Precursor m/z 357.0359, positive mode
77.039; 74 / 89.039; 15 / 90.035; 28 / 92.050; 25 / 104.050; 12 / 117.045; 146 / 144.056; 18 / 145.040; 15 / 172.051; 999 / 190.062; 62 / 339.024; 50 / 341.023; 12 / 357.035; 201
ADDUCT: [M+H]+
NEUTRAL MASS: 356.0273
FORMULA: C16H13BrN4O
PRECURSOR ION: C16H14BrN4O+
FRAGMENTS: 339.024 C16H12BrN4+; 172.051 C9H6N3O+; 77.039 C6H5+
RDBE: 12
SMILES: C(=O)(Nc1ccc(C)cc1Br)c1ncn(-c2ccccc2)n1
INSTRUMENT: Bruker timsTOF Pro 2
COLLISION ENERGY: 20/40/60 eV combined
